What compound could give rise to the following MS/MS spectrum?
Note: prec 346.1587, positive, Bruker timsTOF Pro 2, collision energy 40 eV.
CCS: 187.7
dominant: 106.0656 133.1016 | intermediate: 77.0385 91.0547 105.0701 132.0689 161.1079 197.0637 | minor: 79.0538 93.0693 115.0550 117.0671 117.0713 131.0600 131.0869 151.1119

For [M+NH4]+ the neutral molecule weighs 346.1587 - 18.0338 = 328.1249.
58 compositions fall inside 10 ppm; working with C18H20N2O2S (+1.0 ppm; RDBE 10).
Top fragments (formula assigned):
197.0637 C10H13O2S+, loss of C8H11N3
133.1016 C10H13+, loss of C8H11N3O2S
106.0656 C7H8N+, loss of C11H16N2O2S
91.0547 C7H7+, loss of C11H17N3O2S
77.0385 C6H5+, loss of C12H19N3O2S; phenyl
Substructures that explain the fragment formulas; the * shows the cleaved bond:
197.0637 *S(=O)(=O)c1ccc(C(C)(C)C)cc1
133.1016 *c1ccc(C(C)(C)C)cc1
106.0656 *CN(*)c1ccccc1
77.0385 *c1ccccc1
Hence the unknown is CC(C)(C)c1ccc(S(=O)(=O)N(CC#N)c2ccccc2)cc1, corresponding to C18H20N2O2S.
